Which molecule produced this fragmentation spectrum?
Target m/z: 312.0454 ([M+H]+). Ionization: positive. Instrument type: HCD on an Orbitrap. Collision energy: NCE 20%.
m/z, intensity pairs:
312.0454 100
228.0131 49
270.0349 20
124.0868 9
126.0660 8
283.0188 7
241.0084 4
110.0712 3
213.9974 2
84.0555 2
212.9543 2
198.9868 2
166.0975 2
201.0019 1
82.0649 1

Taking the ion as [M+H]+, the neutral mass is 312.0454 - 1.0073 = 311.0381 Da.
Allowing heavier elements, C11H14BrN5O fits at -0.2 ppm (RDBE 7).
What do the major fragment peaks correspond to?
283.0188 C10H12BrN4O+, loss of CH3N
270.0349 C9H13BrN5+, loss of C2H2O
228.0131 C8H11BrN3+, loss of C3H4N2O
126.0660 C5H8N3O+, loss of C6H7BrN2
124.0868 C6H10N3+, loss of C5H5BrN2O
110.0712 C5H8N3+, loss of C6H7BrN2O
Each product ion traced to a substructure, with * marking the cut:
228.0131 *CN1CC(Cn2cc(Br)cn2)C1
Name: 3-({3-[(4-bromo-1H-pyrazol-1-yl)methyl]azetidin-1-yl}methyl)-5-methyl-1,2,4-oxadiazole; Formula: C11H14BrN5O; SMILES: Cc1nc(CN2CC(Cn3cc(Br)cn3)C2)no1
